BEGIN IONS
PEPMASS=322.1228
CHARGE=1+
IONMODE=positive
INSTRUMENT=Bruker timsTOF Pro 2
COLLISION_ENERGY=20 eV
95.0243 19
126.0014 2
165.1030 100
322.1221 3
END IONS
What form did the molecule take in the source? [M+H]+. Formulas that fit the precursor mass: C15H19N3O3S (+2.5 ppm), C10H19F4N3O2S (+6.6 ppm), C8H22ClFN5O3P (+7.0 ppm), C12H15N7O4 (-9.4 ppm), C12H21Cl2N5O (+10.0 ppm); 52 CHNOPSFCl formulas within 10 ppm. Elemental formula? C15H19N3O3S. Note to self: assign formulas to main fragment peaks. 165.1030 C9H13N2O+, 95.0243 C4H3N2O+. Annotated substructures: ester; amide; methoxy; thiophene; pyrazole. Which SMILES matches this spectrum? CCC(CC)n1ccc(C(=O)Nc2ccc(C(=O)OC)s2)n1. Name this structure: methyl 5-[1-(pentan-3-yl)-1H-pyrazole-3-amido]thiophene-2-carboxylate.
